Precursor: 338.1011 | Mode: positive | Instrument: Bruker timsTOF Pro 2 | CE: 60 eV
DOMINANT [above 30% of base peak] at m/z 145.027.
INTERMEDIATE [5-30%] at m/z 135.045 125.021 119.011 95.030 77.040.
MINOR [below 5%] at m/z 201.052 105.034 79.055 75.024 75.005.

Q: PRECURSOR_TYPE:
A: [M+H]+
Q: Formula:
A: C17H14F3NO3
Q: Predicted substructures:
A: amide; benzene ring; aryl fluoride
Q: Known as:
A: 2-(1,3-dioxaindan-5-yl)-N-methyl-N-[(3,4,5-trifluorophenyl)methyl]acetamide
Q: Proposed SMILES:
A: CN(Cc1cc(F)c(F)c(F)c1)C(=O)Cc1ccc2c(c1)OCO2
